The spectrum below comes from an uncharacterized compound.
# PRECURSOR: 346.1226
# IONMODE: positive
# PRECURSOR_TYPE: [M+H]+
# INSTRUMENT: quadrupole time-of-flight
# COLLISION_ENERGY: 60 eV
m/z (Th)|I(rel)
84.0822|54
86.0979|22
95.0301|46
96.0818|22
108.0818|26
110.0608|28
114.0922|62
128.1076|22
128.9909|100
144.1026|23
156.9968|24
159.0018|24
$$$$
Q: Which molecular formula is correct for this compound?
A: C16H21ClFNO4
Q: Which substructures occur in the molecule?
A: amide; methoxy; benzene ring; morpholine; aryl fluoride; aryl chloride
Q: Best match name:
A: 2-(2-chloro-4-fluorophenoxy)-1-[6-(methoxymethyl)-2,2-dimethylmorpholin-4-yl]ethan-1-one
Q: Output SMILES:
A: COCC1CN(C(=O)COc2ccc(F)cc2Cl)CC(C)(C)O1
